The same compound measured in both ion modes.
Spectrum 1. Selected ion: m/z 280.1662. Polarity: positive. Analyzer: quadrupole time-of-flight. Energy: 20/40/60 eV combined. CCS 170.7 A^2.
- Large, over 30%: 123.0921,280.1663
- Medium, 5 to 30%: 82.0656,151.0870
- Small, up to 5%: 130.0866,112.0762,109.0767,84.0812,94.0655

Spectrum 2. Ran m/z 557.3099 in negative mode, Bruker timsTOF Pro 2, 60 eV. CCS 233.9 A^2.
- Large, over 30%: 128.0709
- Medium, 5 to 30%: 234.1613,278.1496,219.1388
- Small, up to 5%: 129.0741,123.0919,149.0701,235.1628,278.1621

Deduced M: 279.1589 from 280.1662 as [M+H]+; 279.1586 from 557.3099 as [2M-H]-.
Q: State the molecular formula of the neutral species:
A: C14H21N3O3
Q: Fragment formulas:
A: from the [M+H]+ precursor, 151.0870 C8H11N2O+, 130.0866 C6H12NO2+, 123.0921 C7H11N2+, 82.0656 C5H8N+
Q: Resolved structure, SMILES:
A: Cc1c(CC(=O)N2CCC(C(=O)O)CC2)c(C)nn1C
